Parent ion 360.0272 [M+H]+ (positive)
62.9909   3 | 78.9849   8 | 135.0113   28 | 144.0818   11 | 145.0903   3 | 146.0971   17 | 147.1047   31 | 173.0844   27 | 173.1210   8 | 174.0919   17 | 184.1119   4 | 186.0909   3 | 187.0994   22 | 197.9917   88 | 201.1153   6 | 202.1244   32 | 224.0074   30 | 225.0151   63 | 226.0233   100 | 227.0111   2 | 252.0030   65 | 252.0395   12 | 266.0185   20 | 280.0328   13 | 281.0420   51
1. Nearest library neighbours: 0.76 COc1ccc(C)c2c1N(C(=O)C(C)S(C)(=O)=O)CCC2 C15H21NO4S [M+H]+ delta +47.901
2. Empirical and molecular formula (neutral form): C14H18BrNO3S
3. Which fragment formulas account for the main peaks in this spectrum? 252.0030 C11H11BrNO+, 226.0233 C10H13BrN+, 197.9917 C8H9BrN+
4. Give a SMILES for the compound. S(C)(=O)(=O)C(C)C(=O)N1CCCc2ccc(Br)c(C)c21
5. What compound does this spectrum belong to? 1-(7-bromo-8-methyl-1,2,3,4-tetrahydroquinolin-1-yl)-2-methanesulfonylpropan-1-one
6. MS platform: Bruker timsTOF Pro 2
7. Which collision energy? 40 eV
8. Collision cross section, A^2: 167.5
